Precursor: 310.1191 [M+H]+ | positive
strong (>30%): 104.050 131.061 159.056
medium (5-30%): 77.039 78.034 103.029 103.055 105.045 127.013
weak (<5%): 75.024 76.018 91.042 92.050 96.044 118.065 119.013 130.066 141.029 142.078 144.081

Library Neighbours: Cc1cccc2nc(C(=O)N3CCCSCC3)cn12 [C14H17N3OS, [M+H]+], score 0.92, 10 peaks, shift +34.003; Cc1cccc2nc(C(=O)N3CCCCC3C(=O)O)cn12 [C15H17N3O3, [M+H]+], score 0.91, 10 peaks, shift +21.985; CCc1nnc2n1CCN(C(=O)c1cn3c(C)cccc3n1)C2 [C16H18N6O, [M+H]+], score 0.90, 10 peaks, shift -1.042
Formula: C17H15N3O3
Precursor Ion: C17H16N3O3+
Fragments: 159.056 C9H7N2O+, 131.061 C8H7N2+, 104.050 C7H6N+, 92.050 C6H6N+, 77.039 C6H5+
Diagnostic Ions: 77.039 = phenyl
Name: methyl 4-{5-methylimidazo[1,2-a]pyridine-2-amido}benzoate
Smiles: COC(=O)c1ccc(NC(=O)c2cn3c(C)cccc3n2)cc1
Instrument: Bruker timsTOF Pro 2
Collision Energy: 60 eV
Ccs: 172.7
